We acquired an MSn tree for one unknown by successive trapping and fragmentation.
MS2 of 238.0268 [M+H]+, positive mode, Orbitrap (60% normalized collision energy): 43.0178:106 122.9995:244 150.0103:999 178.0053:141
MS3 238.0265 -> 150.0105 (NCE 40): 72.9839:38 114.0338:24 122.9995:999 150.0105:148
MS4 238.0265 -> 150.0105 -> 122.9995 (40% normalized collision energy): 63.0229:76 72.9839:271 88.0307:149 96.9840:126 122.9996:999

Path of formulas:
C11H9ClNO3+ -(C3H4O3)-> C8H5ClN+ -(CHN)-> C7H4Cl+
Q: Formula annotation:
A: C11H8ClNO3
Q: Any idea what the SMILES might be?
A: Cc1oc(-c2ccc(Cl)cc2)nc1C(=O)O
